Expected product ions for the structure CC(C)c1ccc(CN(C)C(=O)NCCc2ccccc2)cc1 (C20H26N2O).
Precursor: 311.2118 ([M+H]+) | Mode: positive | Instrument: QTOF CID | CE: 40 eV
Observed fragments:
79.0542|3 C6H7+
91.0545|14 C7H7+
93.0701|3 C7H9+
105.0703|67 C8H9+
117.0705|6 C9H9+
118.0781|9 C9H10+
131.0859|7 C10H11+
133.1017|100 C10H13+
CCS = 176.7
